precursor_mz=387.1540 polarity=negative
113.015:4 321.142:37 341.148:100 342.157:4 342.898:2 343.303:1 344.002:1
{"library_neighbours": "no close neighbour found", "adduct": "[M+HCOO]-", "neutral_mass": "342.1555", "candidate_formulas": "C17H21F3N2O2 (+0.8 ppm), C7H19F5N8O2 (+2.0 ppm), C14H22F4N2O3 (-2.5 ppm), C17H24F2N2OS (-5.7 ppm), C9H23ClN8O4 (+7.9 ppm); 55 CHNOPSFCl formulas within 10 ppm", "formula": "C17H21F3N2O2", "fragments": "341.148 C17H20F3N2O2-, 321.142 C17H19F2N2O2-", "smiles": "CC(C)(C)c1ccc(C(=O)NCC(=O)N2CCC2C(F)(F)F)cc1", "instrument": "Bruker timsTOF Pro 2", "collision_energy": "20 eV", "ccs": "205.6"}
